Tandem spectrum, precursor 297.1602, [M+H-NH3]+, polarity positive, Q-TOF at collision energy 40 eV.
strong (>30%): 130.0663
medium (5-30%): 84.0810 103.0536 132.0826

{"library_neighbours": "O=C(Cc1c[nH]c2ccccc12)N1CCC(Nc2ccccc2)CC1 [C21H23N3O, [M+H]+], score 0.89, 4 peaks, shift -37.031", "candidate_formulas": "C11H23N9S (-0.8 ppm), C18H23N3O2 (+1.4 ppm), C15H27ClF3N (+3.4 ppm), C17H28ClNO2 (-4.4 ppm), C12H25F2N3O4 (-5.9 ppm); 26 CHNOPSFCl formulas within 10 ppm", "formula": "C18H23N3O2", "fragments": "132.0826 C9H10N+, 130.0663 C9H8N+, 84.0810 C5H10N+", "smiles": "NC(=O)CC1CCCCN1C(=O)CCn1ccc2ccccc21"}
